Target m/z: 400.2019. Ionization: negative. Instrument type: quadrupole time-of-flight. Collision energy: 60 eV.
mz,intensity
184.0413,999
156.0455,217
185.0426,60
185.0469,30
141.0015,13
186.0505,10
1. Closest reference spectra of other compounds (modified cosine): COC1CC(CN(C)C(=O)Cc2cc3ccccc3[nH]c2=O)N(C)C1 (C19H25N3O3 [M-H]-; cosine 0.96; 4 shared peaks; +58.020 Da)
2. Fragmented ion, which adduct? [M-H]-
3. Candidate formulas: C25H27N3O2 (-2.9 ppm), C19H32ClF4NO (-4.2 ppm), C14H28N9O3P (+9.7 ppm); 74 CHNOPSFCl formulas within 10 ppm
4. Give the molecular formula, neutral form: C25H27N3O2
5. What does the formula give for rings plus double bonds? 14
6. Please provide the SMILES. O=C(Cc1cc2ccccc2[nH]c1=O)N1CCC2(CCN(Cc3ccccc3)C2)C1
